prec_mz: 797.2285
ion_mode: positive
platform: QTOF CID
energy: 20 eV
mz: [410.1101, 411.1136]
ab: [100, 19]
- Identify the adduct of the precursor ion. [2M+Na]+
- Theoretical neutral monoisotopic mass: 387.1195
- Formula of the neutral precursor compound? C20H16F3N3O2
